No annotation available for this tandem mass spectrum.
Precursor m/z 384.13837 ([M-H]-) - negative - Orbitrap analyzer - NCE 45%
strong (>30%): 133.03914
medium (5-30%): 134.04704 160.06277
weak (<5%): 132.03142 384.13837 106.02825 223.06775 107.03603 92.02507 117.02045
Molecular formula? C21H16FN7. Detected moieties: aniline nitrogen, benzene ring, pyridine, imidazole, pyrimidine, aryl fluoride. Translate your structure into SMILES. CC(Nc1ncnc2nc[nH]c12)c1cc2ccc(F)cc2nc1-c1ccccn1.
